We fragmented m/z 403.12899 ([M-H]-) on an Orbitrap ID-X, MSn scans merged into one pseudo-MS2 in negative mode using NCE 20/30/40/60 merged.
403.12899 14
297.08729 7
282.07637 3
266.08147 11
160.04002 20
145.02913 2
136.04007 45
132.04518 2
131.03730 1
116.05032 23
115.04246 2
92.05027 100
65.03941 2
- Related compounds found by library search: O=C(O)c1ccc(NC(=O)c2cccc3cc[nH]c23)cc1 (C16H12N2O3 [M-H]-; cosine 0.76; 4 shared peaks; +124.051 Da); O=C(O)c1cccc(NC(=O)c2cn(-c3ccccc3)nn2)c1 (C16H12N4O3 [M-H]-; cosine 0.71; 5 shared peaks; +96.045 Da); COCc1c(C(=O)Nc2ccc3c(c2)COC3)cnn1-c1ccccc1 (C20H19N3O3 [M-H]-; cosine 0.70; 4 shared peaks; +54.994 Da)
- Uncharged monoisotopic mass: 404.1372
- Formula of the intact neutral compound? C23H20N2O5
- Can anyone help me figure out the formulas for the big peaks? 266.08147 C16H12NO3-; 160.04002 C9H6NO2-; 136.04007 C7H6NO2-; 116.05032 C8H6N-; 92.05027 C6H6N-
- How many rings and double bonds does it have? 15
- What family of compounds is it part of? Amino acids, peptides, and analogues
- Inferred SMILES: C(Cc1ccc(O)cc1)(NC(=O)c1ccccc1)C(=O)Nc1ccc(C(=O)O)cc1
- Identified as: bentiromide
